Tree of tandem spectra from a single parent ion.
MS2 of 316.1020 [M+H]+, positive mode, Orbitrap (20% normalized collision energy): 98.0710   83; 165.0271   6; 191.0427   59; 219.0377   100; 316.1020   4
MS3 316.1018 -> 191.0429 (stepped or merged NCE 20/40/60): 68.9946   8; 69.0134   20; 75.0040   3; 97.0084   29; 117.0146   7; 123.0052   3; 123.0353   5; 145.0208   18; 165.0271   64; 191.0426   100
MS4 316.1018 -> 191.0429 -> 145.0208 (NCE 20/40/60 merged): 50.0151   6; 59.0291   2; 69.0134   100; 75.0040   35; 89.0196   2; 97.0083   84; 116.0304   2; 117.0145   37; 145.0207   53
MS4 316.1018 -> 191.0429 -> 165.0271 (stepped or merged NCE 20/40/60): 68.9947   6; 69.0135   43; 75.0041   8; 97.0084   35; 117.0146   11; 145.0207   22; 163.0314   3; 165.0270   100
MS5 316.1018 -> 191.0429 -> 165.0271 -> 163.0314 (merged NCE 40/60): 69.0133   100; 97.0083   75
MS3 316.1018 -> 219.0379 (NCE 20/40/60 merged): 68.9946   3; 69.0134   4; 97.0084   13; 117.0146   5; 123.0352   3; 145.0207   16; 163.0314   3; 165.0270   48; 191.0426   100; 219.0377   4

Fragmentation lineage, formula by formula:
C12H13F3N5O2+ -(C5H7N3O)-> C7H6F3N2O+ -(C2H3F)-> C5H3F2N2O+
C12H13F3N5O2+ -(C5H7N3O)-> C7H6F3N2O+ -(C2H2)-> C5H4F3N2O+
C12H13F3N5O2+ -(C4H7N3)-> C8H6F3N2O2+
Formula:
C12H12F3N5O2
Give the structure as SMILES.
Cc1cc(NC(=O)C(C)n2nc(C(F)(F)F)ccc2=O)n[nH]1
